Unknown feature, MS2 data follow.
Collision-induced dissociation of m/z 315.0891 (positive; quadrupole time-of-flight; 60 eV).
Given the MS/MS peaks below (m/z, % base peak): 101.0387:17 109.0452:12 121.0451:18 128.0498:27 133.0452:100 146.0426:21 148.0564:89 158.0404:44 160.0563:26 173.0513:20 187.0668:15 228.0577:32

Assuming [M+H]+, what neutral mass results? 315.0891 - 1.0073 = 314.0818 Da.
Formula: C15H11FN4O3, +1.0 ppm, RDBE 12 (one of 63 candidates at 10 ppm).
Subformula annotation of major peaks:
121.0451 C8H6F+, loss of C7H6N4O3
109.0452 C7H6F+, loss of C8H6N4O3; fluorobenzyl
101.0387 C8H5+, loss of C7H7FN4O3
The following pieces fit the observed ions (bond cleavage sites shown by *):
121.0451 *C=Cc1ccc(F)cc1
101.0387 *C=Cc1ccc(*)cc1
Conclusion: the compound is Cn1c(=O)[nH]c(=O)c2nc(C=Cc3ccc(F)cc3)c(O)nc21, formula C15H11FN4O3.
